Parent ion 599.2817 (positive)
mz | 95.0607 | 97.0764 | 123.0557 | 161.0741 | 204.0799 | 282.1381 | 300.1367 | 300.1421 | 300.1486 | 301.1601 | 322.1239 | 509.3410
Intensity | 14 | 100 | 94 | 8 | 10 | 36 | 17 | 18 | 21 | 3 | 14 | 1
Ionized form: [2M+H]+. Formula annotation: C15H17N5O2. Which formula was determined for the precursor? C30H35N10O4+. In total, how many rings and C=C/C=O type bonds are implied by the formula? 10. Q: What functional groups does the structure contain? amide, urea, benzene ring, pyrazole. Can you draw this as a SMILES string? n1c(C)c(C(=O)Nc2cccc(N3CCNC3=O)c2)cn1C. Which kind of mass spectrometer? Bruker timsTOF Pro 2. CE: 60 eV. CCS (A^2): 229.8.
